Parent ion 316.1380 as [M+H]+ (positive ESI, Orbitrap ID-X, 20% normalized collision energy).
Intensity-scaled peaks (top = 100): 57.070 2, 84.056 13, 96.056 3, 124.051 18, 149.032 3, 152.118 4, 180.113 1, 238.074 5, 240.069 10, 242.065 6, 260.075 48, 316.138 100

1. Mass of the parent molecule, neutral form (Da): 315.1307
2. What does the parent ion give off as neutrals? C4H8 (butene) to 260.075
3. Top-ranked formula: C13H16F3N5O
4. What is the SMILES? CCCCn1nccc1NC(=O)Cn1ccc(C(F)(F)F)n1
